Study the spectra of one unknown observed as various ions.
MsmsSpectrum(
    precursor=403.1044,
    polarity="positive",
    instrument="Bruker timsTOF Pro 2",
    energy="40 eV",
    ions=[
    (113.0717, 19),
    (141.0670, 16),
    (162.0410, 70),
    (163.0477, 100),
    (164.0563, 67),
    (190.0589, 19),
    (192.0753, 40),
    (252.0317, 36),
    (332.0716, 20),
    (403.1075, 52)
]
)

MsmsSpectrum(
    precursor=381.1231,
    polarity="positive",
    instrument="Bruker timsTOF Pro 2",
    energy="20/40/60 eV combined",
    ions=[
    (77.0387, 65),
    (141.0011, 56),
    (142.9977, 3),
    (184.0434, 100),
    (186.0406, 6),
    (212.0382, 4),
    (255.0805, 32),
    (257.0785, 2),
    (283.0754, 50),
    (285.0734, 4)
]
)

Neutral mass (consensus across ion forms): 380.1152 from 403.1044 as [M+Na]+; 380.1158 from 381.1231 as [M+H]+
Formula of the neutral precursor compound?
C16H20N4O5S
Determine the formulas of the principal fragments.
from the [M+Na]+ precursor, 252.0317 C11H10NO4S+; 192.0753 C7H11N3NaO2+; 190.0589 C7H9N3NaO2+; 163.0477 C6H8N2NaO2+; 113.0717 C5H9N2O+
Inferred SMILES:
O=S(=O)(c1ccccc1)N(C)CC(=O)N(C)CC(=O)Nc1cc(C)on1
Structure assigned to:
N-(5-methyl-1,2-oxazol-3-yl)-2-[N-methyl-2-(N-methylbenzenesulfonamido)acetamido]acetamide
